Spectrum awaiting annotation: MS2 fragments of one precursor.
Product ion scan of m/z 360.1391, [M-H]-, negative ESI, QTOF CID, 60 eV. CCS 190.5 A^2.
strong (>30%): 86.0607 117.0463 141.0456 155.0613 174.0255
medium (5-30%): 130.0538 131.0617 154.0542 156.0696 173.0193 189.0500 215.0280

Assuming [M-H]-, subtracting the adduct gives 360.1391 + 1.0073 = 361.1464 Da for the neutral.
Formula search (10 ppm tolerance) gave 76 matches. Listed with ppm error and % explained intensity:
C18H23N3O3S +1.0 ppm, 100%
C17H25ClFNO4 +2.1 ppm, 100%
C16H25FNO5P +2.6 ppm, 100%
C14H27F3NO2PS +3.2 ppm, 100%
Candidate C18H23N3O3S preferred (+1.0 ppm, RDBE 9); candidates such as C17H25ClFNO4 achieve the same coverage only with more heteroatom kinds.
MS2 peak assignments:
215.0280 C11H7N2OS-, loss of C7H15NO2
189.0500 C10H9N2S-, loss of C8H13NO3
174.0255 C9H6N2S-, loss of C9H16NO3
173.0193 C9H5N2S-, loss of C9H17NO3
131.0617 C8H7N2-, loss of C10H15NO3S
86.0607 C4H8NO-, loss of C14H14N2O2S
What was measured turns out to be Cc1cc(-c2ncccc2NC(=O)N(C)CC2(O)CCOCC2)cs1, i.e. C18H23N3O3S.
